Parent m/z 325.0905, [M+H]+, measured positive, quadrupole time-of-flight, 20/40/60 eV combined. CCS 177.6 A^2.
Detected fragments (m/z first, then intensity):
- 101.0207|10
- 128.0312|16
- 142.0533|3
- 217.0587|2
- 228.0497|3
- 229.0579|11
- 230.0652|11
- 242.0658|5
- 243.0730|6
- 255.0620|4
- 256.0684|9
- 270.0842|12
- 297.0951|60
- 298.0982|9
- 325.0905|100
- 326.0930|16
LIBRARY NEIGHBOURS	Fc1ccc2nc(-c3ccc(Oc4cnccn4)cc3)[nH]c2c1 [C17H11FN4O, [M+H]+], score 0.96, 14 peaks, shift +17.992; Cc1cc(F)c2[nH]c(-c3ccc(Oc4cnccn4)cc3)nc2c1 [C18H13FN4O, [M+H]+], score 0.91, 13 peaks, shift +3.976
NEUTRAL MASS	324.0823
FORMULA	C17H10F2N4O
FRAGMENTS	297.0951 C16H11F2N4+; 230.0652 C13H8F2N2+; 229.0579 C13H7F2N2+
NEUTRAL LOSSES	CO (carbon monoxide) to 297.0951
SMILES	Fc1cc2nc(-c3ccc(Oc4cnccn4)cc3)[nH]c2cc1F
